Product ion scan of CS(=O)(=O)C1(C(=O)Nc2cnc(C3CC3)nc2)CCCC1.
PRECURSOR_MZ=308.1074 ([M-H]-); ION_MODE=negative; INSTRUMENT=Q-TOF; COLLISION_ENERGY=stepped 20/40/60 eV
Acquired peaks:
**intense (30-100%)** 308.1077 147.0486 228.1137
**moderate (5-30%)** 78.9853 132.0252
**faint (0-5%)** 200.0827 145.0327 63.9618 114.0152 134.0727
